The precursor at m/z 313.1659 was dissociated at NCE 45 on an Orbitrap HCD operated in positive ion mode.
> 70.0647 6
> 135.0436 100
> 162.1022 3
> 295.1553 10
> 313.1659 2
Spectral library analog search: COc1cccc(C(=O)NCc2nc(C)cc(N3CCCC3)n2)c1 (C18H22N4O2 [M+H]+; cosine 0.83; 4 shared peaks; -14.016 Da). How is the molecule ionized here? [M+H]+. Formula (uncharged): C17H20N4O2. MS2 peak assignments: 295.1553 C17H19N4O+; 135.0436 C8H7O2+; 70.0647 C4H8N+. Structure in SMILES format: c1(C(=O)NCc2nccc(N3CCCC3)n2)ccccc1OC.
